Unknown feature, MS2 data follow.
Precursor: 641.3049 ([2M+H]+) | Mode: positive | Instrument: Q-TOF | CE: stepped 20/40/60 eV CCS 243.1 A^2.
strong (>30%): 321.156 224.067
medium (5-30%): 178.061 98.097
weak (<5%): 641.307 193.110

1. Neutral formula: C15H20N4O4
2. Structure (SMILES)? O=C(O)Cn1ccc(NC(=O)C2CC(=O)N(C3CCCC3)C2)n1
